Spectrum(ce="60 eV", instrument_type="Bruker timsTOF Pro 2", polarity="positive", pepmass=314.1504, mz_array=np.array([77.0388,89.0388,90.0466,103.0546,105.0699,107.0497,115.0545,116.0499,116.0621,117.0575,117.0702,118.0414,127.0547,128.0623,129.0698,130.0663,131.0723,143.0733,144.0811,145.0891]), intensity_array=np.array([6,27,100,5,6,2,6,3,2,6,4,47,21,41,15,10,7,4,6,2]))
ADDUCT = [M+H]+
FORMULA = C17H19N3O3
FRAGMENTS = 130.0663 C9H8N+; 90.0466 C7H6+; 89.0388 C7H5+
SMILES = Cc1cc(C)n(Cc2ccc(C(=O)NC3(C(=O)O)CC3)cc2)n1
